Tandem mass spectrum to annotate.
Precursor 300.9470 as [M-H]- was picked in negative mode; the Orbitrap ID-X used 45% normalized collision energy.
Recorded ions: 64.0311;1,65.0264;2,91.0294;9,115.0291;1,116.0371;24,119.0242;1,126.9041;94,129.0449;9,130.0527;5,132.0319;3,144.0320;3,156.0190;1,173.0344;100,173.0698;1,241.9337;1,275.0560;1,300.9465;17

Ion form [M-H]-; neutral M computed as 300.9470 + 1.0073 = 301.9543.
Allowing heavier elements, C9H7IN2O2 fits at -3.1 ppm (RDBE 7).
Assign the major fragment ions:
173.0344 C9H5N2O2-, loss of hydrogen iodide (HI)
130.0527 C8H6N2-, loss of CIO2
129.0449 C8H5N2-, loss of CHIO2
126.9041 I-, loss of C9H6N2O2; iodide
116.0371 C7H4N2-, loss of C2H2IO2
Output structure Ic1cc2cn[nH]c2cc1C(=O)OC, formula C9H7IN2O2.
